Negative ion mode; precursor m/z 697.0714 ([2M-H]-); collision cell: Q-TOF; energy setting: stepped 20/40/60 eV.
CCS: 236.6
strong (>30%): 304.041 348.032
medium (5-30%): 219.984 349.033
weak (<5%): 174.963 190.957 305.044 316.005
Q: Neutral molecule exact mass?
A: 349.0387
Q: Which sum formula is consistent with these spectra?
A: C13H16ClNO6S
Q: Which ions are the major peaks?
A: 348.032 C13H15ClNO6S-, 304.041 C12H15ClNO4S-, 219.984 C7H7ClNO3S-
Q: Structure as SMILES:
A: COc1ccc(Cl)cc1S(=O)(=O)N1CCCC(O)(C(=O)O)C1
